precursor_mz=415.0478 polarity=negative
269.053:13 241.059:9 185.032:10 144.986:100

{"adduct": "[M-H]-", "candidate_formulas": "C18H13ClF4N2O3 (0.0 ppm), C15H17ClN4O6S (-1.6 ppm), C15H23Cl2FN2O2S2 (-2.7 ppm), C14H14FN4O8P (+4.2 ppm), C18H17N4O2PS2 (+4.9 ppm); 151 CHNOPSFCl formulas within 5 ppm", "formula": "C18H13ClF4N2O3", "fragments": "185.032 C8H4F3N2-, 144.986 C6H3ClFO-", "class": "Trifluoromethylbenzenes", "smiles": "CC(O)(COc1ccc(Cl)c(F)c1)C(=O)Nc1ccc(C#N)c(C(F)(F)F)c1", "name": "S-23", "instrument": "Orbitrap ID-X", "collision_energy": "30% (normalized)"}
